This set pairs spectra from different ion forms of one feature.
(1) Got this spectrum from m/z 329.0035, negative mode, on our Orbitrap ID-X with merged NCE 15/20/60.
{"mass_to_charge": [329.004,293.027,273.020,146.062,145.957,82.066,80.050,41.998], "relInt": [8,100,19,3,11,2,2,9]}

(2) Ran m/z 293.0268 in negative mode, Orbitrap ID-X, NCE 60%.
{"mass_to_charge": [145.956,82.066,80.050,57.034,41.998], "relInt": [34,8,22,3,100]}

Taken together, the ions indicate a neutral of 294.0341 from 329.0035 as [M+Cl]-; 294.0341 from 293.0268 as [M-H]-.
Formula: C11H13Cl2FN2O2
Fragments: from the [M+Cl]- precursor, 293.027 C11H12Cl2FN2O2-, 273.020 C11H11Cl2N2O2-, 145.957 C5H2Cl2N-, 41.998 CNO-
Smiles: CC(C)(O)C(F)CNC(=O)c1cnc(Cl)cc1Cl
Name: (R)-4,6-DICHLORO-N-(2-FLUORO-3-HYDROXY-3-METHYLBUTYL)NICOTINAMIDE
